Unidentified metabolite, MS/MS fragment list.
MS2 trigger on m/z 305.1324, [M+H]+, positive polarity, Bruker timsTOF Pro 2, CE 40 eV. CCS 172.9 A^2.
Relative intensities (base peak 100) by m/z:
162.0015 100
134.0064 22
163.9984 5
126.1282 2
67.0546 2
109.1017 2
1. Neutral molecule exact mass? 304.1245
2. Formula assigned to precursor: C16H21N2O2S+
3. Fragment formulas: 162.0015 C8H4NOS+, 134.0064 C7H4NS+
4. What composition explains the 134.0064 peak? C7H4NS+
5. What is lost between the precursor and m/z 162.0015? C8H17NO
6. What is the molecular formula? C16H20N2O2S
7. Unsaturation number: 8
8. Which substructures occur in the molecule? amide; alcohol; benzene ring; pyrrolidine; thiazole
9. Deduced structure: CCCC1(CO)CCCN1C(=O)c1ccc2ncsc2c1
